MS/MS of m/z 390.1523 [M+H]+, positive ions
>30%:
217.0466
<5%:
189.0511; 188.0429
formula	C21H21F2NO4
fragments	217.0466 C13H7F2O+
name	3-(1-{3,4'-difluoro-[1,1'-biphenyl]-4-yl}-N-(oxan-4-yl)formamido)propanoic acid
smiles	O=C(O)CCN(C(=O)c1ccc(-c2ccc(F)cc2)cc1F)C1CCOCC1
instrument	Bruker timsTOF Pro 2
collision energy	40 eV
ccs	192.8
